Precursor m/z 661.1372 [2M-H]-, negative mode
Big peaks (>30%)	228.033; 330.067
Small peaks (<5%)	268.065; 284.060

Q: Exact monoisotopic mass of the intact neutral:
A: 331.0726
Q: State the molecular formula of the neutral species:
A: C13H17NO7S
Q: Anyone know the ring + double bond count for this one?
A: 6
Q: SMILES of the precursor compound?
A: COC(=O)c1cccc(S(=O)(=O)NCC(C)(O)C(=O)O)c1C
Q: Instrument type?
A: Bruker timsTOF Pro 2
Q: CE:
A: stepped 20/40/60 eV
Q: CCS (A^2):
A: 232.2
